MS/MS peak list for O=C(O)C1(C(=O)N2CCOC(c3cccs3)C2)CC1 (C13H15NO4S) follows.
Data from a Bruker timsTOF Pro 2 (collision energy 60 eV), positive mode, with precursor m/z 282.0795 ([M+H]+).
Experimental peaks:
| m/z | rel. int. |
|---|---|
| 138.0377 | 29 |
| 136.0220 | 19 |
| 134.0082 | 14 |
| 125.0302 | 71 |
| 124.0218 | 18 |
| 117.0579 | 15 |
| 113.0232 | 19 |
| 111.0264 | 21 |
| 109.0115 | 16 |
| 104.0500 | 21 |
| 99.0269 | 16 |
| 97.0111 | 100 |
| 95.0128 | 52 |
| 93.0573 | 16 |
| 91.0548 | 18 |
| 79.0553 | 13 |
Collision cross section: 159.9
